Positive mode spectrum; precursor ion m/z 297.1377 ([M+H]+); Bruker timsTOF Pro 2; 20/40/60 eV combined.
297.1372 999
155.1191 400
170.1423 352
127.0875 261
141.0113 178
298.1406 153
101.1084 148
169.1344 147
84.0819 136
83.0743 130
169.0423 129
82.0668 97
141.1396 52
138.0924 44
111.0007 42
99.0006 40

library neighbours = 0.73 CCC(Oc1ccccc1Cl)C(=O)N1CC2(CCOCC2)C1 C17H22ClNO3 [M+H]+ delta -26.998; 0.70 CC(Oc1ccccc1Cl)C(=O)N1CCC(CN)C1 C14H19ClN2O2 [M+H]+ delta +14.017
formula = C15H21ClN2O2
precursor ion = C15H22ClN2O2+
fragments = 170.1423 C9H18N2O+; 155.1191 C8H15N2O+; 141.0113 C7H6ClO+; 127.0875 C6H11N2O+; 101.1084 C5H13N2+
rdbe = 6
smiles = CCC(Oc1ccccc1Cl)C(=O)N1CCC(CN)C1
